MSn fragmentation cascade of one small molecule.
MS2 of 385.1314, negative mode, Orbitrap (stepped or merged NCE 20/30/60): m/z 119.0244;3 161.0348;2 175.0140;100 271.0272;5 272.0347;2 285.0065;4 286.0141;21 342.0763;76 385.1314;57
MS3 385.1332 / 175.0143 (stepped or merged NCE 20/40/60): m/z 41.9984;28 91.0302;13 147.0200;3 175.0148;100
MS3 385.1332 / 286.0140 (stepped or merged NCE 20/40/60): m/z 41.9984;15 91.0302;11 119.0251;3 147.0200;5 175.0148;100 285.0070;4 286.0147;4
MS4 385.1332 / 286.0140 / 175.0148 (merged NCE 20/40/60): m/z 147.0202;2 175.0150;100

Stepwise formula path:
C21H22ClN2O3-, minus C7H15 gives C14H7ClN2O3-
- What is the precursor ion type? [M-H]-
- Best-fit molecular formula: C21H23ClN2O3
- Enter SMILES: CCCN1C(=O)C(C)(C)COc2ccc(NC(=O)c3ccc(Cl)cc3)cc21
